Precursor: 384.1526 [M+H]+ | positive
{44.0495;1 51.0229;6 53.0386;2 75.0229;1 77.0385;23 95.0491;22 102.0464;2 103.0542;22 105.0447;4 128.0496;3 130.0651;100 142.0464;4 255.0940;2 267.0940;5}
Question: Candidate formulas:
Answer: C14H26ClN3O7 (-1.6 ppm), C21H19F2N3O2 (+2.1 ppm), C11H20F3N9OS (-2.7 ppm), C15H30ClN3O2S2 (-3.8 ppm); 49 CHNOPSFCl formulas within 5 ppm
Question: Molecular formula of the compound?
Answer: C21H19F2N3O2
Question: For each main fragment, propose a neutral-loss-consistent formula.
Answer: 267.0940 C13H13F2N2O2+, 142.0464 C7H6F2N+, 130.0651 C9H8N+, 105.0447 C6H5N2+, 95.0491 C6H7O+, 77.0385 C6H5+, 51.0229 C4H3+
Question: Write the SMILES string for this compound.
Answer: CN(Cc1cc2ccccc2[nH]1)C(=O)C1CC(=O)N(c2c(F)cccc2F)C1
Question: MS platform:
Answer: Orbitrap ID-X, MSn scans merged into one pseudo-MS2
Question: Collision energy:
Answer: NCE 15/20/40/60 merged
